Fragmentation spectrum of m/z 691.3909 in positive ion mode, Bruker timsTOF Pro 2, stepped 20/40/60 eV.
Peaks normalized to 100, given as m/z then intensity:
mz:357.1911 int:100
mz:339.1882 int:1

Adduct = [2M+Na]+
Formula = C17H26N4O3
